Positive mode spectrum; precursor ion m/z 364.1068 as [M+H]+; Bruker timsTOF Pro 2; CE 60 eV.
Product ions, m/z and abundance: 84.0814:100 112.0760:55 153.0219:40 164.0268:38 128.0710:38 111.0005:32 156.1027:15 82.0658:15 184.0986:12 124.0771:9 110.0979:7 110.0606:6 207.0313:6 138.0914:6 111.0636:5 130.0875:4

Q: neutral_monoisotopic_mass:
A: 363.0986
Q: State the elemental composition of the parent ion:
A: C17H19ClN3O4+
Q: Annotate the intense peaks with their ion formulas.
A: 153.0219 C7H6ClN2+, 112.0760 C6H10NO+, 84.0814 C5H10N+
Q: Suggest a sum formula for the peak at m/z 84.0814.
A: C5H10N+
Q: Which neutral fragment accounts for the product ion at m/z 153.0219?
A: C10H13NO4
Q: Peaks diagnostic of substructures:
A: 84.0814 = tetrahydropyridinium (piperidine type)
Q: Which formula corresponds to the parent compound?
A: C17H18ClN3O4
Q: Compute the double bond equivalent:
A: 10
Q: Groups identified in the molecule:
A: carboxylic acid; amide; benzene ring; piperidine; aryl chloride
Q: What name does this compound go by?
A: 1-{3-[3-(4-chlorophenyl)-1,2,4-oxadiazol-5-yl]propanoyl}piperidine-3-carboxylic acid
Q: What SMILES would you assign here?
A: O=C(O)C1CCCN(C(=O)CCc2nc(-c3ccc(Cl)cc3)no2)C1
